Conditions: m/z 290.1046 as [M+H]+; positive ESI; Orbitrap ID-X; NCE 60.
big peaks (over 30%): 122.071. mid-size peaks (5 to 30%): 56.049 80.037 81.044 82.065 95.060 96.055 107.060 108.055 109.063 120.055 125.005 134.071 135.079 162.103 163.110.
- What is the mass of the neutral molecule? 289.0982
- What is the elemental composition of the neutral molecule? C15H16ClN3O
- Assign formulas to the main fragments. 162.103 C9H12N3+, 134.071 C7H8N3+, 122.071 C6H8N3+, 109.063 C5H7N3+, 81.044 C4H5N2+
- So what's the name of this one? 2-[4-(2-chlorophenoxy)-1-piperidinyl]pyrazine
- Please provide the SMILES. Clc1ccccc1OC1CCN(c2cnccn2)CC1
